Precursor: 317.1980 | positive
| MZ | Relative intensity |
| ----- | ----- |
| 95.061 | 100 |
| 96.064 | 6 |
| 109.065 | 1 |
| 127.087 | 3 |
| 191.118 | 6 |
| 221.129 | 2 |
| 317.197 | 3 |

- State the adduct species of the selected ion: [M+H]+
- State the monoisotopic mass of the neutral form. 316.1899
- Molecular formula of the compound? C17H24N4O2
- Peak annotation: 191.118 C11H15N2O+; 127.087 C6H11N2O+; 95.061 C5H7N2+
- Structure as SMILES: CCc1ccc(C(=O)N2CCCN(Cc3cnn(C)c3)CC2)o1
- Instrument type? Bruker timsTOF Pro 2
- Collision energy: 20/40/60 eV combined
- Collision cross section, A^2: 177.2
